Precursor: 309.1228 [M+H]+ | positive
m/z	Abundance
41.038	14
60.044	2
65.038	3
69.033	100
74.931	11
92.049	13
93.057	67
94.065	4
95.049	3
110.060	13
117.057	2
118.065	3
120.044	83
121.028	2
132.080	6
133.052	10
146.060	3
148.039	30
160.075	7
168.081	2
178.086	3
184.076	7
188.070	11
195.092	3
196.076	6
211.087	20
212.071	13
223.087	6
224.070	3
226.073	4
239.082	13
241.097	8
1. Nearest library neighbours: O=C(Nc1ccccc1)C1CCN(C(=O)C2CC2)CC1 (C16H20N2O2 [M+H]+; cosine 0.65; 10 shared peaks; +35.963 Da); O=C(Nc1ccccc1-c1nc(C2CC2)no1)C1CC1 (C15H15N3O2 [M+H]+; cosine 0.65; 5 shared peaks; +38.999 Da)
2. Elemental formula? C18H16N2O3
3. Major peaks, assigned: 120.044 C7H6NO+, 93.057 C6H7N+, 69.033 C4H5O+
4. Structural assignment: Cc1ccc2c(c1)NC(=O)c1cc(NC(=O)C3CC3)ccc1O2
5. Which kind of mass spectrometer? Orbitrap ID-X
6. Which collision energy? 60% (normalized)
